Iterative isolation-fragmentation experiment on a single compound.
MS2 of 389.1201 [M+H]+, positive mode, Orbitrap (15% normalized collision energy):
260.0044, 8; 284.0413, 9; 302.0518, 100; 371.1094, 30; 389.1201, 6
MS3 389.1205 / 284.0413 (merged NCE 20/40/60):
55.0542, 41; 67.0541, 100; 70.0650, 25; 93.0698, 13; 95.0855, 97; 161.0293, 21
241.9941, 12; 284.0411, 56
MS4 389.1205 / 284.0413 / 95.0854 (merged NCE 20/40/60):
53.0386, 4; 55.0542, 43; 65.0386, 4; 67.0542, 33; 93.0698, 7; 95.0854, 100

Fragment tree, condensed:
C16H25N2O5S2+, minus C4H11NO2 gives C12H14NO3S2+, minus C5H3NO3S2 gives C7H11+
Formula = C16H24N2O5S2
Smiles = CC(O)CC1CCCN1C(=O)c1sccc1S(=O)(=O)N1CCOCC1
